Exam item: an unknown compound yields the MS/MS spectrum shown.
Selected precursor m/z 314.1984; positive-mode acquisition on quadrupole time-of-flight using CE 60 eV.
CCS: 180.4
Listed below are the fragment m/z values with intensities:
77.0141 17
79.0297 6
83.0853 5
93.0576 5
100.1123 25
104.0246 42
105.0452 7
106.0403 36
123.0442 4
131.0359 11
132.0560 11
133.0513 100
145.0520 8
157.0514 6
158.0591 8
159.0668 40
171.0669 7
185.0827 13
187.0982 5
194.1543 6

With [M+H]+ as the ion type, we get M = 314.1984 - 1.0073 = 313.1911.
Neutral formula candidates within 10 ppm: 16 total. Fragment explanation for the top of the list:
C15H28N3O2P -2.5 ppm, 33%
C17H23N5O +2.8 ppm, 100%
C16H27NO5 +7.0 ppm, 62%
The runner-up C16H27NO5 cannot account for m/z 77.0141, which C17H23N5O explains as C4HN2+.
Selected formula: C17H23N5O (error +2.8 ppm, RDBE 9).
Which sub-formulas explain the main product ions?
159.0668 C8H7N4+, loss of C9H17NO
133.0513 C6H5N4+, loss of C11H19NO
106.0403 C5H4N3+, loss of C12H20N2O
104.0246 C5H2N3+, loss of C12H22N2O
100.1123 C6H14N+, loss of C11H10N4O
Interpreted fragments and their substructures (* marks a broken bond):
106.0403 *c1cnc(C#N)cn1
104.0246 *c1cnc(C#N)cn1
100.1123 *N1CCCC(C)C1
Verdict: c1(N2CCC(C(=O)N3CCCC(C)C3)CC2)cnc(C#N)cn1 (formula C17H23N5O).
